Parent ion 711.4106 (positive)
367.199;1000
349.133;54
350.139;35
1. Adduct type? [2M+Na]+
2. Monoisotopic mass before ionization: 344.2100
3. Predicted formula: C20H28N2O3
4. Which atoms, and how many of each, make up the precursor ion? C40H56N4NaO6+
5. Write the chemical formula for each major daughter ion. 367.199 C20H28N2NaO3+
6. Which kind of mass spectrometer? Bruker timsTOF Pro 2
7. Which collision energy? 60 eV
8. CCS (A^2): 265.0
